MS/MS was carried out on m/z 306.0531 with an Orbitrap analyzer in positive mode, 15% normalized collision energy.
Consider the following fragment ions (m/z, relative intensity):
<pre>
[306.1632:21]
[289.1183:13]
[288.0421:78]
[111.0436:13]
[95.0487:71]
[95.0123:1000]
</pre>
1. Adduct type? [M+H]+
2. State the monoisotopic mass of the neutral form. 305.0455
3. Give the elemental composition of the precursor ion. C15H13ClNO4+
4. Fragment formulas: 288.0421 C15H11ClNO3+, 95.0487 C6H7O+, 95.0123 C5H3O2+
5. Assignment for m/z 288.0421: C15H11ClNO3+
6. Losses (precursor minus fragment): H2O (water) to 288.0421
7. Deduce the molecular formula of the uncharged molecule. C15H12ClNO4
8. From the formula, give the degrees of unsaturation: 10
9. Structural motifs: lactam; ketone; alcohol; benzene ring; furan; aryl chloride
10. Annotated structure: Cc1ccc(Cl)c2c1NC(=O)C2(O)CC(=O)c1ccco1
11. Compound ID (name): 4-chloro-3-[2-(furan-2-yl)-2-oxoethyl]-3-hydroxy-7-methyl-1,3-dihydro-2H-indol-2-one
